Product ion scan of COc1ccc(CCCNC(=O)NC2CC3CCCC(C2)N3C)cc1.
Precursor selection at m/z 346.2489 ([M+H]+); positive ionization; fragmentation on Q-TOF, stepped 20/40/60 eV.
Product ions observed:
# m/z (Th)	norm. int.	label
70.066	6	C4H8N+
79.055	12	C6H7+
81.070	7	C6H9+
82.066	4	C5H8N+
96.081	4	C6H10N+
97.088	3	C6H11N+
112.112	3	C7H14N+
121.065	4	C8H9O+
124.112	4	C8H14N+
138.128	28	C9H16N+
181.134	47	C10H17N2O+
346.250	100	C20H32N3O2+
CCS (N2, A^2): 180.4
